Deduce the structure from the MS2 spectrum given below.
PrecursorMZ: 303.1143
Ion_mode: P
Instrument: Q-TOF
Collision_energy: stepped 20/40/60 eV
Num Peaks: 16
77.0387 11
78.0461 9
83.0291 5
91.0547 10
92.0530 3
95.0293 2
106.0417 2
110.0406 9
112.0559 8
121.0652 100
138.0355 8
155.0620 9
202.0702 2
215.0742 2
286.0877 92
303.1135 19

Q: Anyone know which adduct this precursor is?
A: [M+H]+
Q: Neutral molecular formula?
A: C16H15FN2O3
Q: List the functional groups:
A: amide; methoxy; benzene ring; aryl fluoride
Q: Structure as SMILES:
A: COc1ccc(CC(=O)Nc2ccc(F)c(C(N)=O)c2)cc1
